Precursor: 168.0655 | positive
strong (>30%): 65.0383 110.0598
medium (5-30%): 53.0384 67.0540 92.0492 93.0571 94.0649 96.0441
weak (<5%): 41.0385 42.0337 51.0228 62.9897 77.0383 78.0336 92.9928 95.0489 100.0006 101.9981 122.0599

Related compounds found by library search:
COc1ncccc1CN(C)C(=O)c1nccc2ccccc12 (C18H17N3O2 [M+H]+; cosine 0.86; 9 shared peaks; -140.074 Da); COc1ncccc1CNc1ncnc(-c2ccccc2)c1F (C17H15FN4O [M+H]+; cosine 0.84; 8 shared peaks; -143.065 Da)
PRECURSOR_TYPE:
[M+H]+
Predicted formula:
C8H9NO3
Which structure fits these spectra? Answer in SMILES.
Cc1cccn(CC(=O)O)c1=O
Instrument:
Orbitrap ID-X
Energy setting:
60% (normalized)
